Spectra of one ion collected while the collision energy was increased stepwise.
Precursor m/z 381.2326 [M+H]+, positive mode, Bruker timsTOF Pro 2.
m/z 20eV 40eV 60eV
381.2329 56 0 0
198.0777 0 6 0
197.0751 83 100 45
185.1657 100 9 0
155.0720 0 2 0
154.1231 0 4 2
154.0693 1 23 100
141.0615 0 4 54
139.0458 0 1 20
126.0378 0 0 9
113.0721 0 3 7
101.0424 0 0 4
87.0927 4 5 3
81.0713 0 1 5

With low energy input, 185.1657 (C10H21N2O+) is the prominent product ion; with high energy input, 154.0693 (C8H12NS+) is.
fragments	197.0751 C9H13N2OS+, 185.1657 C10H21N2O+, 154.0693 C8H12NS+, 141.0615 C7H11NS+, 139.0458 C7H9NS+
formula	C19H32N4O2S
smiles	C1CC2(CCOCC2)N(C)CCN1C(=O)NCCc1nc(CC)c(C)s1
name	N-[2-(4-ethyl-5-methyl-1,3-thiazol-2-yl)ethyl]-7-methyl-3-oxa-7,10-diazaspiro[5.6]dodecane-10-carboxamide
